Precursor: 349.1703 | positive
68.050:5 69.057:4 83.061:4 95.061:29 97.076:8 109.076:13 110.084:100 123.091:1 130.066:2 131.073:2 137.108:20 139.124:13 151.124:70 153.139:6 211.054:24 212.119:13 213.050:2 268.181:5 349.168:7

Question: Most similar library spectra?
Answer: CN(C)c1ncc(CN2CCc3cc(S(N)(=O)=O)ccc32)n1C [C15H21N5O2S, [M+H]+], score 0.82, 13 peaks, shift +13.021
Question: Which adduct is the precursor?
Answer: [M+H]+
Question: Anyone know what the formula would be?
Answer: C17H24N4O2S
Question: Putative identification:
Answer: 1-[(3-tert-butyl-1-methyl-1H-pyrazol-4-yl)methyl]-2,3-dihydro-1H-indole-5-sulfonamide
Question: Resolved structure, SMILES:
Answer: Cn1cc(CN2CCc3cc(S(N)(=O)=O)ccc32)c(C(C)(C)C)n1
Question: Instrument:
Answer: Bruker timsTOF Pro 2
Question: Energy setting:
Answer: 40 eV
Question: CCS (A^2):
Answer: 195.2
